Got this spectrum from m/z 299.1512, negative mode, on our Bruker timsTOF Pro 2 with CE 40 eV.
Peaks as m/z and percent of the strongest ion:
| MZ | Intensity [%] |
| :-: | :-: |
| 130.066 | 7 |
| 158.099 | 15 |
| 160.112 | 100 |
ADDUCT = [M-H]-
CANDIDATE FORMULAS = C16H20N4O2 (-0.5 ppm), C8H22ClFN8O (-1.5 ppm), C11H20F4N4O (+3.8 ppm), C10H25ClN4O4 (+6.8 ppm), C8H25ClN8S (-8.9 ppm); 27 CHNOPSFCl formulas within 10 ppm
FORMULA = C16H20N4O2
RDBE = 9
GROUPS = carboxylic acid, aniline nitrogen, benzene ring
SMILES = CC1CCCN(Cc2cn(CC(=O)O)nn2)c2ccccc21
